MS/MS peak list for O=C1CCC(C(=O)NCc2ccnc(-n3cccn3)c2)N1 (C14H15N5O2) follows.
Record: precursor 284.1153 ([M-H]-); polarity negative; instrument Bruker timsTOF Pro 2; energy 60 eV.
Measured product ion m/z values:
strong (>30%): 67.032 [C3H3N2-] 144.056 [C8H6N3-]
medium (5-30%): 131.060 [C8H7N2-] 117.045 [C7H5N2-] 146.072 [C8H8N3-] 65.015 [C3HN2-] 158.072 [C9H8N3-]
weak (<5%): 130.050 132.058 105.045 [C6H5N2-] 82.030 [C4H4NO-] 132.054
